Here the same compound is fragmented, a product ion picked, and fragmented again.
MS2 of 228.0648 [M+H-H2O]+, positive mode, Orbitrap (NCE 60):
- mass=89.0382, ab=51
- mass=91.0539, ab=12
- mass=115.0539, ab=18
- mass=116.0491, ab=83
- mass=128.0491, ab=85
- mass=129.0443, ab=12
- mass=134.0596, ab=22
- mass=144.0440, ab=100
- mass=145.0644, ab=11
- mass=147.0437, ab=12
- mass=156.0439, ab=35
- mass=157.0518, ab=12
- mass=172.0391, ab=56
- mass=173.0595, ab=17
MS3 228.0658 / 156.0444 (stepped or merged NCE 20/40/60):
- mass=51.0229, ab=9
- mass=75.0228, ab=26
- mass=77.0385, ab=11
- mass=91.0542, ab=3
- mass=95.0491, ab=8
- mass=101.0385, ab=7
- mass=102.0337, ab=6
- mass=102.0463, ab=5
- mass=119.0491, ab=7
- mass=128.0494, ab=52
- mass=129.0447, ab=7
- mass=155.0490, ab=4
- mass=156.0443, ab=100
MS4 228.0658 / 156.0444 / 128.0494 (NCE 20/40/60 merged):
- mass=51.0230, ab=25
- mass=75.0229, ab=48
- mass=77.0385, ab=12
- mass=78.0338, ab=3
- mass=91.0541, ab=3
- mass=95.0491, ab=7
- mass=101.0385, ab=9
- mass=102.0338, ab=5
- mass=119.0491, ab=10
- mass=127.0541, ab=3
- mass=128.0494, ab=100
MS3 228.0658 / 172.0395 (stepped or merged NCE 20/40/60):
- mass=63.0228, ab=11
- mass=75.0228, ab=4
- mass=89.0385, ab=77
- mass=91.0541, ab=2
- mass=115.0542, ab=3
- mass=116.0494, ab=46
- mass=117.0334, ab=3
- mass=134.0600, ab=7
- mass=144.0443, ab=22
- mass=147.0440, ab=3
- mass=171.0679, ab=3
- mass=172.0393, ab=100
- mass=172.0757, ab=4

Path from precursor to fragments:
C13H10NO3+, minus C3H4O2 gives C10H6NO+, minus CO gives C9H6N+
C13H10NO3+, minus C3H4O gives C10H6NO2+
formula	C13H11NO4
smiles	O=C(O)c1c[nH]cc1-c1ccc2c(c1)OCCO2
